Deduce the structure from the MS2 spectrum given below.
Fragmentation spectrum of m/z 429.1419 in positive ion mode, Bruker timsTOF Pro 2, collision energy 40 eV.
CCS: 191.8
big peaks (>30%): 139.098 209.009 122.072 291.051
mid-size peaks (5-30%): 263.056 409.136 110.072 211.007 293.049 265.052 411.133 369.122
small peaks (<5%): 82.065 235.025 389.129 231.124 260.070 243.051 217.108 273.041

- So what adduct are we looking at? [M+H]+
- Identify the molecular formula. C18H20ClF3N6O
- Any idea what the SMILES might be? O=C(NCc1nnc2n1CCC2)C1CCN(c2ncc(C(F)(F)F)cc2Cl)CC1
